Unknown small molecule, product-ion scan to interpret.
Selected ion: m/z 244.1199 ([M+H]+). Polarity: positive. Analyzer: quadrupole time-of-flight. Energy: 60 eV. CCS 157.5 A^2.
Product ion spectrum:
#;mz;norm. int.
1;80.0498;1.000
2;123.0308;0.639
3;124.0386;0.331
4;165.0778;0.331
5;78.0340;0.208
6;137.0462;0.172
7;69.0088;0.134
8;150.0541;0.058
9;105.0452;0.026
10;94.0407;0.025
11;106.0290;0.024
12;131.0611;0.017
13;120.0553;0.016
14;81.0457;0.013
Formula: C12H13N5O
Smiles: O=C(Nc1nnc2n1CCCC2)c1ccncc1
